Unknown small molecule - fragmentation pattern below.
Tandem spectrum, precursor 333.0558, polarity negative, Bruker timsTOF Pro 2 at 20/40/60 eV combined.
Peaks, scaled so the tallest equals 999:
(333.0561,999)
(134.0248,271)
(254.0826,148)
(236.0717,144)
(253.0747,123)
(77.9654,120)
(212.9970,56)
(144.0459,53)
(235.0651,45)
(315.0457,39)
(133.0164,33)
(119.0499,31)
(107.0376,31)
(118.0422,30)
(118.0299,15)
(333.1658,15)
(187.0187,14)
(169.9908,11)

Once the [M-H]- adduct is accounted for, M = 333.0558 + 1.0073 = 334.0631 Da.
For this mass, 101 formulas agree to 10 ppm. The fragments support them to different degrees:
C12H15FN2O6S -1.2 ppm, 100%
C15H14N2O5S +2.2 ppm, 100%
C17H11N4O2P +3.3 ppm, 90%
Tied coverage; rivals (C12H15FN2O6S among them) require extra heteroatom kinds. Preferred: C15H14N2O5S, +2.2 ppm, RDBE 10.
Sub-formulas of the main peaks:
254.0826 C15H12NO3-, loss of HNO2S
253.0747 C15H11NO3-, loss of H2NO2S
236.0717 C15H10NO2-, loss of H3NO3S
212.9970 C7H5N2O4S-, loss of C8H8O
144.0459 C9H6NO-, loss of C6H7NO4S
134.0248 C7H4NO2-, loss of C8H9NO3S
77.9654 NO2S-, loss of C15H13NO3
Everything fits N-(2-hydroxy-5-sulfamoylphenyl)-2,3-dihydro-1-benzofuran-5-carboxamide, C15H14N2O5S, SMILES C(=O)(Nc1cc(S(N)(=O)=O)ccc1O)c1ccc2c(c1)CCO2.
